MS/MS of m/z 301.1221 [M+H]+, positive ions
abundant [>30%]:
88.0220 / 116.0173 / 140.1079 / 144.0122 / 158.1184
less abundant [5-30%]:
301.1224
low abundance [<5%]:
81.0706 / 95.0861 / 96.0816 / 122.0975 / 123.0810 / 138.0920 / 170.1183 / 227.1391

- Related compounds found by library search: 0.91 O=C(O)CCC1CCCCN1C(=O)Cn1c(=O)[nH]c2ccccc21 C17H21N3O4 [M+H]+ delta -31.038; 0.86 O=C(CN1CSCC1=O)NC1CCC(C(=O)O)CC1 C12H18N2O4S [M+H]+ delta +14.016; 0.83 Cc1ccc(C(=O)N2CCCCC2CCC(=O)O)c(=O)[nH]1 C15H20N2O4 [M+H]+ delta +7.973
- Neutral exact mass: 300.1144
- Composition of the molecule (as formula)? C13H20N2O4S
- Which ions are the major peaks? 158.1184 C8H16NO2+; 144.0122 C5H6NO2S+; 140.1079 C8H14NO+; 116.0173 C4H6NOS+; 88.0220 C3H6NS+
- Sum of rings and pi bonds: 5
- Structural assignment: C(=O)(CN1CSCC1=O)N1CCCCC1CCC(=O)O
- Instrument: Bruker timsTOF Pro 2
- Which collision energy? stepped 20/40/60 eV
- Collision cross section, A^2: 164.3
